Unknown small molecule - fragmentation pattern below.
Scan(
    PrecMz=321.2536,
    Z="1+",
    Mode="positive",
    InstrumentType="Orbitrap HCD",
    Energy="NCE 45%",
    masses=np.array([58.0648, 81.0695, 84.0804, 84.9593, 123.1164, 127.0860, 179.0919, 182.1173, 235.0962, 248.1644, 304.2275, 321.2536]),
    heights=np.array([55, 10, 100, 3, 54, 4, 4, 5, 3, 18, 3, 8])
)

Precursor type [M+H]+; M(neutral) = 321.2536 - 1.0073 = 320.2463 Da.
Taking C19H32N2O2 from the 5 candidates at 5 ppm (-0.2 ppm error, RDBE 5).
With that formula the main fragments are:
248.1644 C15H22NO2+, loss of C4H11N
182.1173 C10H16NO2+, loss of C9H17N
127.0860 C6H11N2O+, loss of C13H22O
123.1164 C9H15+, loss of C10H18N2O2
84.0804 C5H10N+, loss of C14H23NO2; tetrahydropyridinium (piperidine type)
81.0695 C6H9+, loss of C13H24N2O2
58.0648 C3H8N+, loss of C16H25NO2
Interpreted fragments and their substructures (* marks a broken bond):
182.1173 *NC(=O)C1CC2CCCC(C1)C2=O
Confirmed: CC1(C)CC(NC(=O)C2CC3CCCC(C2)C3=O)CC(C)(C)N1 (C19H32N2O2).
